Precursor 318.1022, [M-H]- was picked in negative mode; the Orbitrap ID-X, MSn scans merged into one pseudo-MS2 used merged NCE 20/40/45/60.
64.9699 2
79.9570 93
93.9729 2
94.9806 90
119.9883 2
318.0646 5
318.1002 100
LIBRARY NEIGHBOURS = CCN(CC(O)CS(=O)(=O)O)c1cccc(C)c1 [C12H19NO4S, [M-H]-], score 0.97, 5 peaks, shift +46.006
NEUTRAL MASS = 319.1090
CANDIDATE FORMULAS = C13H21NO6S (+1.6 ppm), C15H18N3O3P (+2.8 ppm), C9H20F2N3O5P (-4.3 ppm), C11H19Cl2N7 (+4.9 ppm); 26 CHNOPSFCl formulas within 5 ppm
FORMULA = C13H21NO6S
FRAGMENTS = 94.9806 CH3O3S-, 79.9570 O3S-
DIAGNOSTIC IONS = 79.9570 = SO3 radical anion
GROUPS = alcohol; methoxy; aniline nitrogen; sulfonic acid; benzene ring
NAME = DAOS
SMILES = C(O)(CN(CC)c1cc(OC)cc(OC)c1)CS(=O)(=O)O
